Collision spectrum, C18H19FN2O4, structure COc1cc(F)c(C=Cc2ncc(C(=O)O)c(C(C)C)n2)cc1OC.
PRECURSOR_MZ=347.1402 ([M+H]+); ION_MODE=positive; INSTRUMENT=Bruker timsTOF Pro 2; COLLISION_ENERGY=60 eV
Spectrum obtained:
strong (>30%): 80.0502 81.0577 94.0658 96.0814
medium (5-30%): 77.0393 223.0872 251.0818 267.1137
